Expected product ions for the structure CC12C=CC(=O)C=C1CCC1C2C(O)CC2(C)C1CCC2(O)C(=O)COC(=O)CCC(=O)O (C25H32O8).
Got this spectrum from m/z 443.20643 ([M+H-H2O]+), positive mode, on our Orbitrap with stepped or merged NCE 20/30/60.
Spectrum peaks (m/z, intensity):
55.01752 24 C3H3O+
73.02789 29 C3H5O2+
91.05374 17 C7H7+
101.02294 62 C4H5O3+
119.08514 20 C9H11+
121.06438 45 C8H9O+
147.08006 100 C10H11O+
171.08024 29 C12H11O+
173.09562 32 C12H13O+
223.11146 26 C16H15O+
237.12664 21 C17H17O+
265.15821 26 C19H21O+
279.17376 21 C20H23O+
289.15871 29 C21H21O+
307.16915 58 C21H23O2+
325.18082 15
